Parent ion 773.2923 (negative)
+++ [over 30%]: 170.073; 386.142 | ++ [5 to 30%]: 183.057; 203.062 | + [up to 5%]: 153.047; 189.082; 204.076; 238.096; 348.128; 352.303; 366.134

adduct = [2M-H]-
formula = C22H18FN5O
smiles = N#Cc1ccc(N2CCC(C(=O)Nc3ccc(-c4cncnc4)cc3)C2)c(F)c1
instrument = Bruker timsTOF Pro 2
collision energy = 60 eV
ccs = 284.9
